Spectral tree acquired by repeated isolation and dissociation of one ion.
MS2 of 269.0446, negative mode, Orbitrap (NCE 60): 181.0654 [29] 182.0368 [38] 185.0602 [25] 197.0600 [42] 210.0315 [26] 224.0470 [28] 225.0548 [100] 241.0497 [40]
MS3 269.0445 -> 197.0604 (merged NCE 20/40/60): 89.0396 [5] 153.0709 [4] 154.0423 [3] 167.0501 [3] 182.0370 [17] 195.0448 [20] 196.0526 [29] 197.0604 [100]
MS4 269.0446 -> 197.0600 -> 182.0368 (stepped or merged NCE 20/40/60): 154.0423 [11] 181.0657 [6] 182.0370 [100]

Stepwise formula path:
C15H9O5- -(C2O3)-> C13H9O2- -(CH3)-> C12H6O2-
{"adduct": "[M-H]-", "formula": "C15H10O5", "class": "Anthracenes / Anthraquinones", "np_class": "Polyketides > Polycyclic aromatic polyketides", "smiles": "Cc1cc(O)c2c(c1)C(=O)c1cc(O)cc(O)c1C2=O", "name": "emodin"}
